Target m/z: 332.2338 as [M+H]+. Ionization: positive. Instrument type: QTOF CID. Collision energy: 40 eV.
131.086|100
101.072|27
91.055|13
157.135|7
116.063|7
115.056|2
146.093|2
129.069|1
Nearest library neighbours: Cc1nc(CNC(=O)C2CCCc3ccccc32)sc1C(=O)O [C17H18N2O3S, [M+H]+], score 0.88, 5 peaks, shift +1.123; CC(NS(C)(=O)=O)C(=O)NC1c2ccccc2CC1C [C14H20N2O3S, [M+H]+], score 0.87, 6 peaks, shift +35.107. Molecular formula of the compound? C19H29N3O2. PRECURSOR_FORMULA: C19H30N3O2+. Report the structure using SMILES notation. CN(CC(=O)NC1CCCc2ccccc21)CC(=O)NC(C)(C)C.
